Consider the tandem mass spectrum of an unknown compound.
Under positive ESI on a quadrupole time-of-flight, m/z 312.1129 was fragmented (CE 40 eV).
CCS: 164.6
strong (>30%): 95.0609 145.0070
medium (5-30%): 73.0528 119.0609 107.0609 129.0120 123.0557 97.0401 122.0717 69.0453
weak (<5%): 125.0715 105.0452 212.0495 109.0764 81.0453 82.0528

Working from [M+H]+: M = 312.1129 - 1.0073 = 311.1056 Da.
Elemental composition C12H17N5O3S (+1.3 ppm, RDBE 7), picked from 42 formulas within 10 ppm.
Product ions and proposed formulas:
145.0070 C4H5N2O2S+, loss of C8H13N3O
129.0120 C4H5N2OS+, loss of C8H13N3O2
119.0609 C7H7N2+, loss of C5H11N3O3S
107.0609 C6H7N2+, loss of C6H11N3O3S
95.0609 C5H7N2+, loss of C7H11N3O3S
Each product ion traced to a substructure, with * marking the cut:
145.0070 *S(=O)(=O)c1ccnn1C
95.0609 *CC(*)c1ncc[nH]1
Conclusion: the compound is COC1CC(c2ncc[nH]2)N(S(=O)(=O)c2ccnn2C)C1, formula C12H17N5O3S.
